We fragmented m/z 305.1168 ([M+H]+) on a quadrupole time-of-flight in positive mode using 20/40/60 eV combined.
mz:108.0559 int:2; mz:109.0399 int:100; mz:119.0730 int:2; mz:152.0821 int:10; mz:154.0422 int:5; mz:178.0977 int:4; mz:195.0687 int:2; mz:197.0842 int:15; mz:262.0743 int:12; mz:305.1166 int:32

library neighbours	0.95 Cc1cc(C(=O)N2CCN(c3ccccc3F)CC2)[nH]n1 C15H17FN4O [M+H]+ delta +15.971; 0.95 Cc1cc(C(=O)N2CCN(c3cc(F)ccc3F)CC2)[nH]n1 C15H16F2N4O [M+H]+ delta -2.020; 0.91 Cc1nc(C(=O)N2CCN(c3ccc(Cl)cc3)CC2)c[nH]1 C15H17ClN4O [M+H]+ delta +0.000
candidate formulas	C12H17F5O3 (-0.9 ppm), C20H16O3 (-1.4 ppm), C15H17ClN4O (+1.4 ppm), C13H21O6P (+6.4 ppm), C10H19F3N2O3S (+8.8 ppm); 53 CHNOPSFCl formulas within 10 ppm
formula	C15H17ClN4O
fragments	262.0743 C13H13ClN3O+; 197.0842 C10H14ClN2+; 178.0977 C9H12N3O+; 154.0422 C8H9ClN+; 152.0821 C7H10N3O+; 109.0399 C5H5N2O+
groups	amide, aniline nitrogen, benzene ring, piperazine, pyrazole, aryl chloride
smiles	Cc1cc(C(=O)N2CCN(c3cccc(Cl)c3)CC2)[nH]n1
